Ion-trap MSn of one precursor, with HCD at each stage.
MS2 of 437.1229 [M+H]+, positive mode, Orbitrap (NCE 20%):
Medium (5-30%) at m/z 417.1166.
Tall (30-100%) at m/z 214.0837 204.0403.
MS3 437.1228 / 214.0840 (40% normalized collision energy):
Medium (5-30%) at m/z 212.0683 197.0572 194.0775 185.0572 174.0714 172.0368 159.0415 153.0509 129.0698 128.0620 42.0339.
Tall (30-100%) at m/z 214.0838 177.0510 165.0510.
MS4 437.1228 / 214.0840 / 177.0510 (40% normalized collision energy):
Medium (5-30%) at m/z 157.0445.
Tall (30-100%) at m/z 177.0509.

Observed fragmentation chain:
C20H17F4N4O3+, minus C9H6FN3O3 gives C11H11F3N+, minus FH4N gives C11H7F2+
1. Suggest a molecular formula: C20H16F4N4O3
2. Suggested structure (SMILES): Cc1cc(C(=O)N2CCC(F)(c3cccc(C(F)(F)F)c3)C2)nc2[nH]c(=O)[nH]c(=O)c12
